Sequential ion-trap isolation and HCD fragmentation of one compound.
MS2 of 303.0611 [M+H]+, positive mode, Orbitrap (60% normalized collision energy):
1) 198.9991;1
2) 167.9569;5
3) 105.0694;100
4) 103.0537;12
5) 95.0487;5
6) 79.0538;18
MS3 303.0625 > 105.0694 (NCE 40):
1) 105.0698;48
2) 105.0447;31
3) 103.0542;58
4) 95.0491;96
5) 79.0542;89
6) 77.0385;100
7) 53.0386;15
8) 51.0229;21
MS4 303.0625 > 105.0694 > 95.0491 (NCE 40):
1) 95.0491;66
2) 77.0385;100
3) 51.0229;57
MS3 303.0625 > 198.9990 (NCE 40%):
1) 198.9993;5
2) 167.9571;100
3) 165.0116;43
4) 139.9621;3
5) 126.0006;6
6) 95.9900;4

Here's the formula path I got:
C15H15N2OS2+ -(C7H6N2OS2)-> C8H9+
C15H15N2OS2+ -(C8H8)-> C7H7N2OS2+
1. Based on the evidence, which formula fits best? C15H14N2OS2
2. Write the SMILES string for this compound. c1ccc(CCSc2nc3ccsc3c(=O)n2C)cc1
3. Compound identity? 3-methyl-2-[(2-phenylethyl)sulfanyl]-3H,4H-thieno[3,2-d]pyrimidin-4-one
